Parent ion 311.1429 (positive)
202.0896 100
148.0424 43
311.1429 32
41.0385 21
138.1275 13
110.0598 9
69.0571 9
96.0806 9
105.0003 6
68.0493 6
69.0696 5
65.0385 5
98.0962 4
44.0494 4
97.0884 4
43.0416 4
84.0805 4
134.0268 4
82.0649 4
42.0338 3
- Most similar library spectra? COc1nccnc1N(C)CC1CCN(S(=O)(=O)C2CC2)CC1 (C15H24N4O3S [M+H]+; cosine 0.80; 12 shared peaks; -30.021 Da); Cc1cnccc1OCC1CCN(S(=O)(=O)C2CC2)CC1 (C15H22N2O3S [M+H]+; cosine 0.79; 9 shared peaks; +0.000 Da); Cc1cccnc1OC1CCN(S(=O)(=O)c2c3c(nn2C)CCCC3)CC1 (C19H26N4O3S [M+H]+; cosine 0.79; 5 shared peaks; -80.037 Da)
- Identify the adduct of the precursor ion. [M+H]+
- Neutral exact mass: 310.1351
- Which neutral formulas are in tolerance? C15H19F5O (+0.1 ppm), C15H22N2O3S (+1.6 ppm), C12H23FN2O4S (-2.0 ppm), C14H27ClO3S (-4.3 ppm), C16H15FN6 (+4.5 ppm); 20 CHNOPSFCl formulas within 5 ppm
- Neutral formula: C15H22N2O3S
- Peak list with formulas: 202.0896 C9H16NO2S+, 148.0424 C5H10NO2S+, 138.1275 C9H16N+, 110.0598 C6H8NO+, 41.0385 C3H5+
- Tentative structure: Cc1cccc(OCC2CCCN(S(=O)(=O)C3CC3)C2)n1
- MS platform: Orbitrap ID-X, MSn scans merged into one pseudo-MS2
- CE: stepped or merged NCE 20/30/40/60
